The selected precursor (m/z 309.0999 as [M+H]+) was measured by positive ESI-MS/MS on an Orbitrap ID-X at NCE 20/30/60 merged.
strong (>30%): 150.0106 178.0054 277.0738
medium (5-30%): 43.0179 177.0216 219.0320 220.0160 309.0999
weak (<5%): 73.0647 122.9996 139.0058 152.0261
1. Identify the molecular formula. C15H17ClN2O3
2. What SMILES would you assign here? COCC(C)NC(=O)c1c(-c2ccccc2Cl)noc1C
